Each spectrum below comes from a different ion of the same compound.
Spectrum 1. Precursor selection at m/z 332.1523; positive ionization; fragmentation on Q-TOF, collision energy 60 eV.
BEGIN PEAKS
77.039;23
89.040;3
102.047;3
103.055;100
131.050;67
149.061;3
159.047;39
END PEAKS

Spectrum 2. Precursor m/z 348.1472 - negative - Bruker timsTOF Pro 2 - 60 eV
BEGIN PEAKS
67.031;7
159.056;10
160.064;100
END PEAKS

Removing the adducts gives 349.1556 from 332.1523 as [M+H-H2O]+, 349.1545 from 348.1472 as [M-H]-.
Formula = C19H19N5O2
Fragments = from the [M-H]- precursor, 159.056 C9H7N2O-; 67.031 C3H3N2-
Smiles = N#CCC1(CN2C(=O)CCc3cc(NC(=O)c4cn[nH]c4)ccc32)CC1
